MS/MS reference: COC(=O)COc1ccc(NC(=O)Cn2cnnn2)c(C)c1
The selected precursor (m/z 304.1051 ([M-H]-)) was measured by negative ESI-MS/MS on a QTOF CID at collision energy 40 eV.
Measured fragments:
82.0171 (3), 92.0504 (5, C6H6N-), 120.0458 (23, C7H6NO-), 121.0535 (23), 134.0599 (3, C8H8NO-), 148.0403 (100, C8H6NO2-), 203.0702 (6)
